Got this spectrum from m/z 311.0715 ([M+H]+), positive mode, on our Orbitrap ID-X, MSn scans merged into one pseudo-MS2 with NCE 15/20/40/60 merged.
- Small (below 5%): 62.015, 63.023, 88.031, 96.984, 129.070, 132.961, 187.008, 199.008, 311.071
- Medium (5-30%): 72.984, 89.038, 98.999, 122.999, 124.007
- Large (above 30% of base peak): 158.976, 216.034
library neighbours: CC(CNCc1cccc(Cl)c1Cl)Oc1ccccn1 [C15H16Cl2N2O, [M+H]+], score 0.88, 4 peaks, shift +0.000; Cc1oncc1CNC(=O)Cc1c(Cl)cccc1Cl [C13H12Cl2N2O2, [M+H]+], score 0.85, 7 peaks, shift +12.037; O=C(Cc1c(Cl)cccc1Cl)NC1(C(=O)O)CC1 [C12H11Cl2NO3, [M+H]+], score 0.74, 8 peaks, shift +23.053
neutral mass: 310.0640
formula: C15H16Cl2N2O
smiles: CC(CNCc1ccc(Cl)c(Cl)c1)Oc1ccccn1
